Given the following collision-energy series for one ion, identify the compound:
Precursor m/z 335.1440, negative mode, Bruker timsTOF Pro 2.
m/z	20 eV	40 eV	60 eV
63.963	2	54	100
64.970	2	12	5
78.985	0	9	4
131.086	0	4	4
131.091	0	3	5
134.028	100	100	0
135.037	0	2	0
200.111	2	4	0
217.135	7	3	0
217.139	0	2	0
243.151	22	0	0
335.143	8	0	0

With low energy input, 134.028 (C4H8NO2S-) is the prominent product ion; with high energy input, 63.963 (O2S-) is.
Ionized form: [M-H]-. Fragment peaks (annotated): 243.151 C15H19N2O-; 134.028 C4H8NO2S-; 64.970 HO2S-; 63.963 O2S-. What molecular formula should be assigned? C17H24N2O3S. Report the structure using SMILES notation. CC(NC(=O)N1CCS(=O)(=O)CC1)c1ccc2c(c1)CCCC2.
